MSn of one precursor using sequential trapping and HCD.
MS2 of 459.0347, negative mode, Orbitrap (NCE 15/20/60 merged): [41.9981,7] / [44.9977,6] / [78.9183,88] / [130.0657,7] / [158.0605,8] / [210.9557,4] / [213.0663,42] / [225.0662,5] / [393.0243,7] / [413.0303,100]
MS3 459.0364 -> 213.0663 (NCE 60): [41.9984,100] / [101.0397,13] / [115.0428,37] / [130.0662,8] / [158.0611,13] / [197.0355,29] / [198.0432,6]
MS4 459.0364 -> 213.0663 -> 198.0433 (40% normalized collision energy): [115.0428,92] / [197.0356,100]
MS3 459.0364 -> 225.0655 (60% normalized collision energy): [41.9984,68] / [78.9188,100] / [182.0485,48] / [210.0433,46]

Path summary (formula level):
C21H17BrFN2O4- -(C9H8BrFO2)-> C12H9N2O2- -(CH3)-> C11H6N2O2-
C21H17BrFN2O4- -(C8H8BrFO2)-> C13H9N2O2-
Adduct: [M+HCOO]-
Formula: C20H16BrFN2O2
Smiles: Cn1cc(C(=O)NC2CC2c2ccc(Br)c(F)c2)c2ccccc2c1=O
